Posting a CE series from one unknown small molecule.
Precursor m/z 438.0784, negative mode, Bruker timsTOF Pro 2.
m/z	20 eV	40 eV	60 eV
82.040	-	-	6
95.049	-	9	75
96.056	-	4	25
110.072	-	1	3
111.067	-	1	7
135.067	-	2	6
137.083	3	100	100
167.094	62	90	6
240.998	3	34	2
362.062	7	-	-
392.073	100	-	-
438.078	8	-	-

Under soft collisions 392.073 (C16H19BrN5O2-) leads; under hard collisions 137.083 (C6H9N4-) leads.
Name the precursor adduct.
[M+HCOO]-
Note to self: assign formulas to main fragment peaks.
392.073 C16H19BrN5O2-; 240.998 C9H10BrN2O-; 167.094 C7H11N4O-; 137.083 C6H9N4-; 96.056 C4H6N3-
Chemical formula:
C16H20BrN5O2
Putative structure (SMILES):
Cc1cc(CNC(=O)NCc2nnc3n2CCOCC3)ccc1Br
